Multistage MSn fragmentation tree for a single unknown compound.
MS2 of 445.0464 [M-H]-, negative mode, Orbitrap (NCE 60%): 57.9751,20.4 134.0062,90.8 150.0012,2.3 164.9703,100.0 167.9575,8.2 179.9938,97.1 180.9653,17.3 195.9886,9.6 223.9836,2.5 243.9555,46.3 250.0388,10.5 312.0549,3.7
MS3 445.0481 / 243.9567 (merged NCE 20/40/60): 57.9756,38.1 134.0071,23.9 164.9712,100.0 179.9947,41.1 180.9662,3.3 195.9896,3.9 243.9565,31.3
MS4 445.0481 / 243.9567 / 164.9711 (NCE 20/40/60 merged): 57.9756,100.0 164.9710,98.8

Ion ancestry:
C19H17N4O3S3-, minus C11H11N3O gives C8H6NO2S3-, minus CH3O2S gives C7H3NS2-
Molecular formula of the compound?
C19H18N4O3S3
Identify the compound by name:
N-(1,5-dimethyl-3-oxo-2-phenyl-2,3-dihydro-1H-pyrazol-4-yl)-2-(methylthio)-1,3-benzothiazole-6-sulfonamide
Canonical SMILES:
CSc1nc2ccc(S(=O)(=O)Nc3c(C)n(C)n(-c4ccccc4)c3=O)cc2s1
